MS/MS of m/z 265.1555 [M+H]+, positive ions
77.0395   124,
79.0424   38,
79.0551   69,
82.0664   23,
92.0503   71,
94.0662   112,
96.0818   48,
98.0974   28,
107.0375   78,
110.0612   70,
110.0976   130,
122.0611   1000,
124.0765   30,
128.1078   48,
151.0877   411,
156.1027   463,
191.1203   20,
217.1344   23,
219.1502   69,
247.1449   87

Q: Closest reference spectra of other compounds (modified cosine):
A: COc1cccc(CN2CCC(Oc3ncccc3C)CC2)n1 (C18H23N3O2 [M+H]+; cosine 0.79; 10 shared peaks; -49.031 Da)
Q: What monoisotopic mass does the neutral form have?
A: 264.1474
Q: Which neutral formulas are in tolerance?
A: C12H25O4P (-3.1 ppm), C14H20N2O3 (+3.1 ppm), C12H22F2N2S (+4.0 ppm), C14H20F4 (-7.2 ppm), C7H17FN8O2 (+9.0 ppm); 13 CHNOPSFCl formulas within 10 ppm
Q: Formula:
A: C14H20N2O3
Q: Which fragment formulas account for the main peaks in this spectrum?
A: 156.1027 C8H14NO2+, 151.0877 C8H11N2O+, 122.0611 C7H8NO+
Q: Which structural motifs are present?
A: carboxylic acid; methoxy; tertiary amine; pyridine; piperidine
Q: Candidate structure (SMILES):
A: COc1cccc(CN2CCC(C)(C(=O)O)CC2)n1
Q: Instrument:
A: Bruker timsTOF Pro 2
Q: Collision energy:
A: 40 eV
Q: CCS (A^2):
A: 159.9
